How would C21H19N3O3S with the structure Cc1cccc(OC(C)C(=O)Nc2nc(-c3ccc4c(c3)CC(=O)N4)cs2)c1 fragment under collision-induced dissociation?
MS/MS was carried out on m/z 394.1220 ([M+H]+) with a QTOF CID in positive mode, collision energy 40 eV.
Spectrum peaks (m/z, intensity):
     Mass        RA
-------------------
  260.068         7
  258.070       100
  233.052         4
  232.054        21
  231.047        21
  190.033         5
  135.081        14
   91.054         5
Ion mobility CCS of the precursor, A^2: 206.0
